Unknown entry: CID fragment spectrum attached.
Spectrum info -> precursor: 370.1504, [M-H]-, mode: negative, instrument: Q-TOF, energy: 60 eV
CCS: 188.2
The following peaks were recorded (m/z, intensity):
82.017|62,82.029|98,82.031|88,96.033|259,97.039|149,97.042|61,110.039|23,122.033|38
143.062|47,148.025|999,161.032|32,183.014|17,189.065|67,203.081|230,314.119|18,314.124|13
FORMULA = C16H20F3N5O2
SMILES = Cc1cc(NC(=O)CN(C)CC2CCc3nc(C(F)(F)F)cn3C2)no1
